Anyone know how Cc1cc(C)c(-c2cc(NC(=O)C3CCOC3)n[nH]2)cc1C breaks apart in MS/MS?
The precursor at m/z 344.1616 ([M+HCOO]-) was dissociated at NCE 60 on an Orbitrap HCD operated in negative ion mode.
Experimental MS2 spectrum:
strong (>30%): 200.119 [C12H14N3-] 226.098 [C13H12N3O-]
medium (5-30%): 212.119 [C13H14N3-] 268.145 [C16H18N3O-]
weak (<5%): 41.998 [CNO-]
